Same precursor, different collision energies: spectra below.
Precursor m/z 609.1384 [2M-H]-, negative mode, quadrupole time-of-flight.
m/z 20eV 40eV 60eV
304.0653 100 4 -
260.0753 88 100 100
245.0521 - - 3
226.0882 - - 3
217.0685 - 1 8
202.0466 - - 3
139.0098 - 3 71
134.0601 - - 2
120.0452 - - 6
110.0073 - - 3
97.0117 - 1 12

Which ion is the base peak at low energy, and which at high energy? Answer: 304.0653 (C15H14NO4S-) and 260.0753 (C14H14NO2S-), respectively.
Question: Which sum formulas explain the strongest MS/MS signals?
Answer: 304.0653 C15H14NO4S-; 260.0753 C14H14NO2S-; 139.0098 C6H5NOS-; 97.0117 C5H5S-
Question: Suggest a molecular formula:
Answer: C15H15NO4S
Question: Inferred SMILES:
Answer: COc1ccc(C(NC(=O)Cc2ccsc2)C(=O)O)cc1
